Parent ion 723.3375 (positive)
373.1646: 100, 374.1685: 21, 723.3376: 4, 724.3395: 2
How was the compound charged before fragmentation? [2M+Na]+. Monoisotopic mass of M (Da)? 350.1743. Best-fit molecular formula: C20H22N4O2. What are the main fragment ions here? 373.1646 C20H22N4NaO2+. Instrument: Bruker timsTOF Pro 2. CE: 20 eV. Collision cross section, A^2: 287.0.
